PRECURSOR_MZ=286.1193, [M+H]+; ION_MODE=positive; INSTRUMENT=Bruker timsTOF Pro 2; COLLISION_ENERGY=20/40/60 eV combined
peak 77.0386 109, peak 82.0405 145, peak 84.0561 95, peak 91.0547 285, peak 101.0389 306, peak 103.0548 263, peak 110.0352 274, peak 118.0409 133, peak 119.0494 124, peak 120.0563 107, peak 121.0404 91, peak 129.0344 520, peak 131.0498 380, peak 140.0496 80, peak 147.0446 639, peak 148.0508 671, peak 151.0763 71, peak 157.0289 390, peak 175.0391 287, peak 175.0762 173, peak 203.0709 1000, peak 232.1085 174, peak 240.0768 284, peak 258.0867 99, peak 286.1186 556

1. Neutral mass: 285.1113
2. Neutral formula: C15H15N3O3
3. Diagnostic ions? 91.0547 = benzyl/tropylium
4. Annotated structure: CCOc1cccc2c1OCC(C(=O)Nc1cn[nH]c1)=C2
5. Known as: 8-ethoxy-N-(1H-pyrazol-4-yl)-2H-chromene-3-carboxamide
